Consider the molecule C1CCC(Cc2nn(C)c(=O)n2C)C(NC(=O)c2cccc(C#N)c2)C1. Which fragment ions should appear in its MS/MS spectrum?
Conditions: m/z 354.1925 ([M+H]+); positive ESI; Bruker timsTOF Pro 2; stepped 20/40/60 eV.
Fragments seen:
81.070 52 C6H9+
102.034 45 C7H4N+
126.067 660 C5H8N3O+
128.082 41 C5H10N3O+
130.031 100 C8H4NO+
147.057 27 C8H7N2O+
208.145 724 C11H18N3O+
354.193 999
